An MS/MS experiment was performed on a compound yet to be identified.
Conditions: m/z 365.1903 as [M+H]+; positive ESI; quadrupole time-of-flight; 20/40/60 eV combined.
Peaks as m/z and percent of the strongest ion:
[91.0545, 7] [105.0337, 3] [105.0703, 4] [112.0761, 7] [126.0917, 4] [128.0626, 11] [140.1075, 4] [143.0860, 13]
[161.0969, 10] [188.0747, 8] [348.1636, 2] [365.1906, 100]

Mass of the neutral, [M+H]+ basis: 365.1903 - 1.0073 = 364.1830 Da
Elemental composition C19H28N2O3S (+2.6 ppm, RDBE 7), picked from 56 formulas within 10 ppm.
Proposed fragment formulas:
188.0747 C8H14NO2S+, loss of C11H15NO
161.0969 C11H13O+, loss of C8H16N2O2S
143.0860 C11H11+, loss of C8H18N2O3S
128.0626 C10H8+, loss of C9H21N2O3S
112.0761 C6H10NO+, loss of C13H19NO2S
105.0703 C8H9+, loss of C11H20N2O3S
91.0545 C7H7+, loss of C12H22N2O3S; benzyl/tropylium
The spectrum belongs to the C19H28N2O3S compound CC(CCC(=O)N1CCOC2(CCS(=N)(=O)CC2)C1)c1ccccc1.
